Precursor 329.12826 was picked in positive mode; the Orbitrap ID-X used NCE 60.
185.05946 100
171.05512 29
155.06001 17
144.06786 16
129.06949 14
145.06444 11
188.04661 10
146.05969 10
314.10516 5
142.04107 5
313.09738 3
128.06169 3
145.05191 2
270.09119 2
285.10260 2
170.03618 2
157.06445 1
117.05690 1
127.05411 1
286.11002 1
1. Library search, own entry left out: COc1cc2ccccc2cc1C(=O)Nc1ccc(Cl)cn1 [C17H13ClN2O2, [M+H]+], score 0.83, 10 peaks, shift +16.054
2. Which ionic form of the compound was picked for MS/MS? [M+H]+
3. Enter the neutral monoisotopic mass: 328.1212
4. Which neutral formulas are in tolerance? C14H26Cl2O4 (+0.5 ppm), C21H16N2O2 (-0.6 ppm), C14H21F4O2P (-1.7 ppm), C15H27Cl2FS (+4.7 ppm); 32 CHNOPSFCl formulas within 5 ppm
5. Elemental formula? C21H16N2O2
6. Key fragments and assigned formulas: 314.10516 C20H14N2O2+; 185.05946 C12H9O2+; 171.05512 C10H7N2O+; 155.06001 C10H7N2+; 145.06444 C10H9O+; 144.06786 C9H8N2+; 142.04107 C10H6O+; 129.06949 C10H9+
7. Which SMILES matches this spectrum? COc1cc2ccccc2cc1C(=O)Nc1cccc2ncccc12
